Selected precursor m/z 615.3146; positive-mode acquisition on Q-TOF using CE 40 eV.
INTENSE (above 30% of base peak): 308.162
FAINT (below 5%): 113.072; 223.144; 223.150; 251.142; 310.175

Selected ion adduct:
[2M+H]+
Write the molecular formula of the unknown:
C15H21N3O4
What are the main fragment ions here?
308.162 C15H22N3O4+
Can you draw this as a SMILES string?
C1C(=O)N(Cc2cc(=O)n(C)c(=O)n2C)C(=O)C1(C)C(C)C
